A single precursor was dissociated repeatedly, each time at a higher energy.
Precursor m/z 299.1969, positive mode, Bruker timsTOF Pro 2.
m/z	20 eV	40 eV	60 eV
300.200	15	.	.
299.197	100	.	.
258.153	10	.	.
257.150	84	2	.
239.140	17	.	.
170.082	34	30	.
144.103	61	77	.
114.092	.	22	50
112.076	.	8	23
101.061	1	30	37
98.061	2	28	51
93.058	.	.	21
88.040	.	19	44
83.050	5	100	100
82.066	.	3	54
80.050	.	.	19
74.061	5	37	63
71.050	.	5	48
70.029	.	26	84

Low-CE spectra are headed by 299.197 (C15H27N2O4+); high-CE spectra are headed by 83.050 (C5H7O+).
ADDUCT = [M+H]+
FRAGMENTS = 257.150 C12H21N2O4+, 239.140 C12H19N2O3+, 170.082 C8H12NO3+, 144.103 C7H14NO2+, 114.092 C6H12NO+, 112.076 C6H10NO+, 101.061 C5H9O2+, 98.061 C5H8NO+
FORMULA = C15H26N2O4
SMILES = CC(C)OC1CC(NC(=O)N2CCOC3(CCOC3)C2)C1
